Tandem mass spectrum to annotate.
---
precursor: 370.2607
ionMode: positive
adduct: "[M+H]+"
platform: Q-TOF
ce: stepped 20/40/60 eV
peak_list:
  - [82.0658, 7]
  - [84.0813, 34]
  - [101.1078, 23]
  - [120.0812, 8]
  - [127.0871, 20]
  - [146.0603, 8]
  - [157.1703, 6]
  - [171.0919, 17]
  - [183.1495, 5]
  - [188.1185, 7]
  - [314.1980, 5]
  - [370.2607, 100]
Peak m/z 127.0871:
C6H11N2O+
The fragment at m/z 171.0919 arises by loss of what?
C10H21N3O
Which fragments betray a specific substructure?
84.0813 = tetrahydropyridinium (piperidine type)
Elemental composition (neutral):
C21H31N5O
Q: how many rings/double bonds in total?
9
Structure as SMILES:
CC(C)(C)N1CCC(NC(=O)NCc2cccc(Cn3cccn3)c2)CC1
